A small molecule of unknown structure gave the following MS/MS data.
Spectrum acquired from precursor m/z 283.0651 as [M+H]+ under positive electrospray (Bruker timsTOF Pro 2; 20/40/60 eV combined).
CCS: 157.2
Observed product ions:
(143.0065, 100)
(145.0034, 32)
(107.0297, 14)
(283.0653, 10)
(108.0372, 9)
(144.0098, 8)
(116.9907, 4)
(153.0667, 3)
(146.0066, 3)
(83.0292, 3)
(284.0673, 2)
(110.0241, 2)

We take [M+H]+, so the intact neutral weighs 283.0651 - 1.0073 = 282.0578 Da.
Taking C13H12ClFN2O2 from the 46 candidates at 10 ppm (+2.4 ppm error, RDBE 8).
Product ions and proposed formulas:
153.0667 C7H9N2O2+, loss of C6H4ClF
143.0065 C7H5ClF+, loss of C6H8N2O2
108.0372 C7H5F+, loss of C6H8ClN2O2
107.0297 C7H4F+, loss of C6H9ClN2O2
The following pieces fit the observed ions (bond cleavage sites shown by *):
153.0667 *CN(C)C(=O)c1cc(C)no1
143.0065 *Cc1c(F)cccc1Cl
108.0372 *Cc1c(*)cccc1F
107.0297 *Cc1c(*)cccc1F
Best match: Cc1cc(C(=O)N(C)Cc2c(F)cccc2Cl)on1 [C13H12ClFN2O2]
